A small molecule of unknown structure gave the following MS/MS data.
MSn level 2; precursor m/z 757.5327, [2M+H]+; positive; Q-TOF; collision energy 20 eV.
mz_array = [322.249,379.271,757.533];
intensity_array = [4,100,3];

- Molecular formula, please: C20H34N4O3
- Inferred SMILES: CNC(=O)NCC(=O)NCC1CCC(CNC(=O)C2CCC3CC3C2)CC1
